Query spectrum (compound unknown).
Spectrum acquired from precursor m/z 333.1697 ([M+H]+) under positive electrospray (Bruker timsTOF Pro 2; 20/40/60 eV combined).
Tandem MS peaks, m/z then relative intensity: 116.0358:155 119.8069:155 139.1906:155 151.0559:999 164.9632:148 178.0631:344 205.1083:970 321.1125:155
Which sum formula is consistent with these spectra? C20H20N4O
Structure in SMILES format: CN1CCN(c2oc(Cc3cccc4ccccc34)nc2C#N)CC1
